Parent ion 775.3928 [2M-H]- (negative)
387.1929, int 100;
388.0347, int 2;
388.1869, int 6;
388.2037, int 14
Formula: C21H28N2O5
Fragments: 387.1929 C21H27N2O5-
Rdbe: 9
Instrument: Bruker timsTOF Pro 2
Collision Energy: 20 eV
Ccs: 275.8
